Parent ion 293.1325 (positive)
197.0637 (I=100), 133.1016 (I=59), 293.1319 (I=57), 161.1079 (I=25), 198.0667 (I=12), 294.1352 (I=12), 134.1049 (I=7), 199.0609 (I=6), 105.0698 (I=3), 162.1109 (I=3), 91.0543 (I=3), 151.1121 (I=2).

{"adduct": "[M+H]+", "candidate_formulas": "C23H16 (+0.1 ppm), C15H20N2O2S (+2.3 ppm), C17H18F2O2 (-7.7 ppm); 29 CHNOPSFCl formulas within 10 ppm", "formula": "C15H20N2O2S", "fragments": "197.0637 C10H13O2S+; 133.1016 C10H13+", "smiles": "O=S(=O)(c1ccc(C(C)(C)C)cc1)n1nc(C)cc1C", "instrument": "Bruker timsTOF Pro 2", "collision_energy": "20 eV", "ccs": "168.7"}
